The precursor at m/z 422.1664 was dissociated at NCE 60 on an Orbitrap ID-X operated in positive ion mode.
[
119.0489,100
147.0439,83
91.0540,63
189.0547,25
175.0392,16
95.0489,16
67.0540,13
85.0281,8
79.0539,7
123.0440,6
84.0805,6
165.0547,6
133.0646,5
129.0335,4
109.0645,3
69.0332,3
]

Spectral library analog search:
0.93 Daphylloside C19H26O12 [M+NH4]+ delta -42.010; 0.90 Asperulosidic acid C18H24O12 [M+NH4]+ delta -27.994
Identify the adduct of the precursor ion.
[M+NH4]+
Formula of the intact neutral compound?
C17H24O11
Assigned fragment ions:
147.0439 C9H7O2+; 119.0489 C8H7O+; 91.0540 C7H7+
Predicted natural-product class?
Terpenoids > Monoterpenoids
Resolved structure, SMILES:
COC(=O)C1=COC(OC2OC(CO)C(O)C(O)C2O)C2C(CO)=CC(O)C12
What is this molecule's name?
Deacetylasperulosidic acid methyl ester
